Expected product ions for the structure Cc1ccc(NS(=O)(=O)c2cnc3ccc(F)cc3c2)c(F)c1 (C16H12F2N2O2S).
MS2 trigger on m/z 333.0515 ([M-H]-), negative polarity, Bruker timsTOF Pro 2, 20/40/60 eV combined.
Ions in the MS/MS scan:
m/z,abundance,annotation
104.0510,0.032,C7H6N-
124.0570,0.341,C7H7FN-
162.0357,0.063,
248.0753,0.049,
249.0835,0.330,
267.0738,0.056,
269.0898,0.093,
333.0525,1.000,C16H11F2N2O2S-
